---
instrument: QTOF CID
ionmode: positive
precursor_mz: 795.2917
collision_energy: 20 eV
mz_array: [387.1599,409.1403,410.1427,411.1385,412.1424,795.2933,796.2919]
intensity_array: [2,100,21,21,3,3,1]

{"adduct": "[2M+Na]+", "formula": "C20H23ClN4O2"}
